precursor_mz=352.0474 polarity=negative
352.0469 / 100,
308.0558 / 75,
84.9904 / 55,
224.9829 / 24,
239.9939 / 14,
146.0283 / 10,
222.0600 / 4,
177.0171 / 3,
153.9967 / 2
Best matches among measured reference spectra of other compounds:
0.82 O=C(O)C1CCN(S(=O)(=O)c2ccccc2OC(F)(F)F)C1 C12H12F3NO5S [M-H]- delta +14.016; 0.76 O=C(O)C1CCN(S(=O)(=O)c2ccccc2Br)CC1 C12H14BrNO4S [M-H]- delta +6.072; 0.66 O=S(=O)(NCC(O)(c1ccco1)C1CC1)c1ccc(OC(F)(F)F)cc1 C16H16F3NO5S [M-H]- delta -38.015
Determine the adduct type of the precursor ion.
[M-H]-
Empirical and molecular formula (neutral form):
C13H14F3NO5S
MS2 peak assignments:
308.0558 C12H13F3NO3S-, 146.0283 C5H8NO2S-, 84.9904 CF3O-
Calculate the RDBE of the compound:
6
Top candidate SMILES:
OC(=O)C1CCN(S(=O)(=O)c2cccc(OC(F)(F)F)c2)CC1
Name:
1-[3-(trifluoromethoxy)benzenesulfonyl]piperidine-4-carboxylic acid
Instrument:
Bruker timsTOF Pro 2
Collision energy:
20/40/60 eV combined
Collision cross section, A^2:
181.3
